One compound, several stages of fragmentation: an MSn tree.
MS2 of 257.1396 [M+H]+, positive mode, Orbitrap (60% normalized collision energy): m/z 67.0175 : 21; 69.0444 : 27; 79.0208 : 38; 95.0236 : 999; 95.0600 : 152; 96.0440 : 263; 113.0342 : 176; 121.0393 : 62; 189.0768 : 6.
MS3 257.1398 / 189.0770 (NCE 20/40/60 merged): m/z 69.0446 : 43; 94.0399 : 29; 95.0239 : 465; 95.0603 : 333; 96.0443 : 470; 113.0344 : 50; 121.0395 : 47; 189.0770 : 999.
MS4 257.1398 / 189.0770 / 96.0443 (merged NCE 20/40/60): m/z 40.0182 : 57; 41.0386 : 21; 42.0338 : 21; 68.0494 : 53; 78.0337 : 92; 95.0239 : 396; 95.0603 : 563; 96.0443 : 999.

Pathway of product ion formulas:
C14H17N4O+, minus C5H8 gives C9H9N4O+
Q: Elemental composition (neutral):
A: C14H16N4O
Q: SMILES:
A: O=C(Nc1ccncc1)c1ccnn1C1CCCC1
